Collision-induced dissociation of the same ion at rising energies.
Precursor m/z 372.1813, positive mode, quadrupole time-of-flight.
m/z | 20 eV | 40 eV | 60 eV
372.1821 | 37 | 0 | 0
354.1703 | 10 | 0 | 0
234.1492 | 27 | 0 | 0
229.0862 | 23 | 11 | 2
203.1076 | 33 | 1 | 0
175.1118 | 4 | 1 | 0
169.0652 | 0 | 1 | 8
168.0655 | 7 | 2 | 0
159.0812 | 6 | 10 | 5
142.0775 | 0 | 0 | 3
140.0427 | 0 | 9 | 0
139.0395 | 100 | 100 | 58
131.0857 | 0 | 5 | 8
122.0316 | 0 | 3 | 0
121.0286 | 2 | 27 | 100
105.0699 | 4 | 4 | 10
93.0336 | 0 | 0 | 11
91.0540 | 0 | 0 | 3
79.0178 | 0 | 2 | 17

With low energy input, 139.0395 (C7H7O3+) is the prominent product ion; with high energy input, 121.0286 (C7H5O2+) is.
How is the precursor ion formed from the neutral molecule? [M+H]+
Neutral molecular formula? C21H25NO5
Resolved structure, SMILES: Cc1ccc(C2OCCCC2C(=O)N(C)Cc2cc(C(=O)O)c(C)o2)cc1
